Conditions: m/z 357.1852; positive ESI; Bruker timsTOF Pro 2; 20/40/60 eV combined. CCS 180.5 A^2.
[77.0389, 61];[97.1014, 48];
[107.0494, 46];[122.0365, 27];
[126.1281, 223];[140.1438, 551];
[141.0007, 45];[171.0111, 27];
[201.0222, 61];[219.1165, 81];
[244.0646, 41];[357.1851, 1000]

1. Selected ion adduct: [M+H]+
2. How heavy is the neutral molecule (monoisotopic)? 356.1770
3. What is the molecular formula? C17H28N2O4S
4. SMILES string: COc1cccc(OC)c1S(=O)(=O)NCCN1CCCC(C)(C)C1
